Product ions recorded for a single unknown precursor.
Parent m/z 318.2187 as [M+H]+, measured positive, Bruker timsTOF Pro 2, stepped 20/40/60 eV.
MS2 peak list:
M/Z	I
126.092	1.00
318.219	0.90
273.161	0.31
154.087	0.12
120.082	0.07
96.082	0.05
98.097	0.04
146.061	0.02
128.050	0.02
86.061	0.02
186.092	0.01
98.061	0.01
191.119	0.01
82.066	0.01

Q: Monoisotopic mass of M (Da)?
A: 317.2103
Q: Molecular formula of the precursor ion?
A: C18H28N3O2+
Q: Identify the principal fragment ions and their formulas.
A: 273.161 C16H21N2O2+; 154.087 C8H12NO2+; 126.092 C7H12NO+; 120.082 C8H10N+; 98.097 C6H12N+; 96.082 C6H10N+
Q: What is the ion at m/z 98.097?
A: C6H12N+
Q: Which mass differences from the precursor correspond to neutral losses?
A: C2H7N (dimethylamine or ethylamine) to 273.161
Q: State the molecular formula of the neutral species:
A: C18H27N3O2
Q: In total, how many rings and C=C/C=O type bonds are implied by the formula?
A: 7
Q: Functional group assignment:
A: amide, tertiary amine, benzene ring, morpholine
Q: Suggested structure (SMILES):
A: CN(C)CCc1ccc(NC(=O)C2(N3CCOCC3)CC2)cc1
Q: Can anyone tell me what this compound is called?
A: N-{4-[2-(dimethylamino)ethyl]phenyl}-1-(morpholin-4-yl)cyclopropane-1-carboxamide
